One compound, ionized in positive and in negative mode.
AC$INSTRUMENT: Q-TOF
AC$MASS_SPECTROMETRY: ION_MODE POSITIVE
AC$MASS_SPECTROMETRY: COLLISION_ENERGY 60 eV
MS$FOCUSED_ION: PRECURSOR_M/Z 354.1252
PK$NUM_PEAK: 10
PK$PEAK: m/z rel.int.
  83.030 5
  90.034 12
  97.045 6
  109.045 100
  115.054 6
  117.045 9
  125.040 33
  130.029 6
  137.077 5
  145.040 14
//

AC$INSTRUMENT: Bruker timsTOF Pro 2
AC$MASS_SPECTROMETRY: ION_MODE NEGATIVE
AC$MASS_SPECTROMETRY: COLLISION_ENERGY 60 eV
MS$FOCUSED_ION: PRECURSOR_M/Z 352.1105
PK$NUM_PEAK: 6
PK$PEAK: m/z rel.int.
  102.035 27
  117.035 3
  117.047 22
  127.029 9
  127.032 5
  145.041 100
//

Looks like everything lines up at 353.1179 from 354.1252 as [M+H]+; 353.1178 from 352.1105 as [M-H]- neutral.
Suggest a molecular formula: C19H16FN3O3. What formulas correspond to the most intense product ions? from the [M+H]+ precursor, 130.029 C8H4NO+, 125.040 C7H6FO+, 117.045 C7H5N2+, 115.054 C9H7+, 109.045 C7H6F+. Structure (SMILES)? O=C(NC1CCCOc2ccc(F)cc21)c1n[nH]c(=O)c2ccccc12.
